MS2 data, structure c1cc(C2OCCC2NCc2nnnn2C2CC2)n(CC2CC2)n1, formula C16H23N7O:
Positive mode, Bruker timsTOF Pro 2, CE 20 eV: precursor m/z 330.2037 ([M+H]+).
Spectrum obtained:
330.205 ... 45% C16H24N7O+
312.194 ... 6% C16H22N7+
302.198 ... 25%
276.157 ... 5% C12H18N7O+
220.145 ... 45% C12H18N3O+
204.125 ... 13%
202.134 ... 11% C12H16N3+
191.121 ... 7%
190.134 ... 9% C11H16N3+
166.098 ... 23% C8H12N3O+
165.114 ... 100% C8H13N4+
148.088 ... 9% C8H10N3+
138.103 ... 6% C7H12N3+
136.090 ... 7%
135.092 ... 28% C8H11N2+
111.067 ... 6% C4H7N4+
98.060 ... 6% C5H8NO+
Ion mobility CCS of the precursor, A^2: 175.4
